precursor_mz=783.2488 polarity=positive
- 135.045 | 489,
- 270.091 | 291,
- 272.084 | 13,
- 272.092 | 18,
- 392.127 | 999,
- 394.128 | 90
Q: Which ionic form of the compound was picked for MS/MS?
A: [2M+H]+
Q: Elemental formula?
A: C18H21N3O5S
Q: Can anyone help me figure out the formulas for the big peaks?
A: 392.127 C18H22N3O5S+; 270.091 C11H16N3O3S+
Q: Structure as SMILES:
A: CNS(=O)(=O)c1ccc(CNC(=O)N(C)Cc2ccc3c(c2)OCO3)cc1
Q: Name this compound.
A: 3-[(1,3-dioxaindan-5-yl)methyl]-3-methyl-1-{[4-(methylsulfamoyl)phenyl]methyl}urea
Q: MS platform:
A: Bruker timsTOF Pro 2
Q: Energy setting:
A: 40 eV
Q: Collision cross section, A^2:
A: 261.9
